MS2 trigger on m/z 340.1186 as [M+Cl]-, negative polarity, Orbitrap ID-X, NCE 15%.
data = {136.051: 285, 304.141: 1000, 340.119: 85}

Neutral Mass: 305.1488
Formula: C14H19N5O3
Fragments: 304.141 C14H18N5O3-, 136.051 C6H6N3O-
Smiles: C(C)C(=O)N1CCC(NC(=O)Nc2ccc(C(N)=O)nc2)C1
Name: 5-{[(1-propanoylpyrrolidin-3-yl)carbamoyl]amino}pyridine-2-carboxamide
